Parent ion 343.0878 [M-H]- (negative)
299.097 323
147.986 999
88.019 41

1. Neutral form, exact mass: 344.0943
2. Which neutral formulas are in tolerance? C18H17ClF4 (-1.2 ppm), C16H16N4O3S (+2.2 ppm), C14H21N2O4PS (-2.6 ppm), C15H21ClN2O3S (-3.1 ppm); 46 CHNOPSFCl formulas within 5 ppm
3. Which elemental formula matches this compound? C16H16N4O3S
4. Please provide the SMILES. Cn1nccc1CN(C(=O)c1cc2scc(C(=O)O)c2[nH]1)C1CC1
5. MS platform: Orbitrap ID-X
6. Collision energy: 30% (normalized)
